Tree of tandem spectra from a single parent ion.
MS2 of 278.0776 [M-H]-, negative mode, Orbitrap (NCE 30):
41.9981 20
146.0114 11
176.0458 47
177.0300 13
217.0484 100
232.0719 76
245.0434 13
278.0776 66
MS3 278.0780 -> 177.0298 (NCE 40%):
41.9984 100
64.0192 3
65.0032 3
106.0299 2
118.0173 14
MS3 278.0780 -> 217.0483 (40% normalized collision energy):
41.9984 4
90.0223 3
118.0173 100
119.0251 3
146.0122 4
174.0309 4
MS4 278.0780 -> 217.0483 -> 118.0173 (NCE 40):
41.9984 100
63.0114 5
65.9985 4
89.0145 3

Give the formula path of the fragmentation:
C12H12N3O5- -(C2H5O2)-> C10H7N3O3- -(C4H5NO2)-> C6H2N2O-
Question: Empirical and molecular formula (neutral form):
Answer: C12H13N3O5
Question: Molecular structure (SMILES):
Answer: Cc1noc2ncc(C(=O)NCC(C)(O)C(=O)O)cc12
